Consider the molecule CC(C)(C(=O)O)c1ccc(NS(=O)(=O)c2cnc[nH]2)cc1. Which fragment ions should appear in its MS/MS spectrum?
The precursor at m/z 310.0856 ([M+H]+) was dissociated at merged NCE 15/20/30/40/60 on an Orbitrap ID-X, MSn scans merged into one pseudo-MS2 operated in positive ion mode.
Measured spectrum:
65.038,5%
75.023,2% (C6H3+)
89.038,3%
90.046,2%
91.054,20%
93.057,6% (C6H7N+)
94.065,8% (C6H8N+)
95.049,2%
105.070,2% (C8H9+)
106.065,29%
117.057,10% (C8H7N+)
118.065,42% (C8H8N+)
119.073,11% (C8H9N+)
132.081,16% (C9H10N+)
133.088,86% (C9H11N+)
134.096,100% (C9H12N+)
149.001,3%
179.094,41% (C10H13NO2+)
264.080,53% (C12H14N3O2S+)
310.085,28% (C13H16N3O4S+)
